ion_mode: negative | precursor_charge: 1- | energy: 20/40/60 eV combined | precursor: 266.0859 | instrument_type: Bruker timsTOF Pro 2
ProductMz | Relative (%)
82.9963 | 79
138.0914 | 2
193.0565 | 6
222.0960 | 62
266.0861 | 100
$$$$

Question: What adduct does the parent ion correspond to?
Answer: [M-H]-
Question: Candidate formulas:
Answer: C13H17NO3S (+1.0 ppm), C13H15ClFN3 (-2.5 ppm), C9H16F2N3O2P (-6.2 ppm); 18 CHNOPSFCl formulas within 10 ppm
Question: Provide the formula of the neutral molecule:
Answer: C13H17NO3S
Question: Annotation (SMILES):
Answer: O=C(O)CCC1CCCCN1C(=O)c1ccsc1
